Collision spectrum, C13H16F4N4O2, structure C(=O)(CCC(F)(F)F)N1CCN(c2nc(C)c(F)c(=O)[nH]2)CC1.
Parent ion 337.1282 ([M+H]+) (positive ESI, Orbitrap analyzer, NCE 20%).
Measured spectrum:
#peak_mz height label
337.128 100 C13H17F4N4O2+
213.115 24 C9H14FN4O+
170.073 4 C7H9FN3O+
